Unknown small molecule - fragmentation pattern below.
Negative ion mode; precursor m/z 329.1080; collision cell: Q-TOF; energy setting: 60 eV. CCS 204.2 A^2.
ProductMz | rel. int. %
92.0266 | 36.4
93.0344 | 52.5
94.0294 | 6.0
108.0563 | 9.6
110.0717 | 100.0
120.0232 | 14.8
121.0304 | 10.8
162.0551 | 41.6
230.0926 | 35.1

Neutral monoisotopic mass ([M-H]-): 329.1080 + 1.0073 = 330.1153 Da
Tolerance 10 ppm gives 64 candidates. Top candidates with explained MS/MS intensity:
C16H18N4O2S +0.7 ppm, 100%
C9H18N10S2 -1.4 ppm, 100%
C11H19ClN8S +3.3 ppm, 100%
C13H16F2N4O4 +4.0 ppm, 100%
The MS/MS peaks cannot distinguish C16H18N4O2S from C9H18N10S2. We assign C16H18N4O2S (+0.7 ppm error, RDBE 10).
So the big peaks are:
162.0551 C9H8NO2-, loss of C7H9N3S
121.0304 C7H5O2-, loss of C9H12N4S
94.0294 C5H4NO-, loss of C11H13N3OS
93.0344 C6H5O-, loss of C10H12N4OS
Substructures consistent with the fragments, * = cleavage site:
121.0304 *C(=O)c1ccc(O)cc1
93.0344 *c1ccc(O)cc1
Our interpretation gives 4-[4-(5-cyclopropyl-1,3,4-thiadiazol-2-yl)piperazine-1-carbonyl]phenol (C16H18N4O2S): O=C(c1ccc(O)cc1)N1CCN(c2nnc(C3CC3)s2)CC1
